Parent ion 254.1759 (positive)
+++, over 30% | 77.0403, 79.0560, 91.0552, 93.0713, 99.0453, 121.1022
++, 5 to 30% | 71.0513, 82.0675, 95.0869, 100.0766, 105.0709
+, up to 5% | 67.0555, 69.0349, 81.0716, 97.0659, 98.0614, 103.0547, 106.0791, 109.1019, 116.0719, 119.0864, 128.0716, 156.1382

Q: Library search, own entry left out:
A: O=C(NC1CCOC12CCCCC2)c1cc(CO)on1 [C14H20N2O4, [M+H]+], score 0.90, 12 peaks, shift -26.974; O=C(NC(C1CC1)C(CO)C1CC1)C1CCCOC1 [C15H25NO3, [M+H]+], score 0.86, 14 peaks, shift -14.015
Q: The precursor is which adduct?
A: [M+H]+
Q: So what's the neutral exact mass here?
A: 253.1678
Q: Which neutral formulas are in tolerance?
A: C7H23N7OS (+0.6 ppm), C14H23NO3 (+3.3 ppm), C12H25F2NS (+4.1 ppm), C12H20FN5 (-6.5 ppm), C7H20FN7O2 (+9.4 ppm); 8 CHNOPSFCl formulas within 10 ppm
Q: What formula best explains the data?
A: C14H23NO3
Q: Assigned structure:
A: O=C(C1CCOC1)N1CCC12CCC(CO)CC2
Q: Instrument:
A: Bruker timsTOF Pro 2
Q: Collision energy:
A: 40 eV
Q: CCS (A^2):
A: 158.9
